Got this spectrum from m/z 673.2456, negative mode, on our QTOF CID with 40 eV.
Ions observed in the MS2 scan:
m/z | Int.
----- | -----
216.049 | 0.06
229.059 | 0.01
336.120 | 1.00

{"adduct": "[2M-H]-", "formula": "C14H14F3N7", "smiles": "Cc1cc(N2CCC(c3ncc[nH]3)C2)n2nc(C(F)(F)F)nc2n1"}
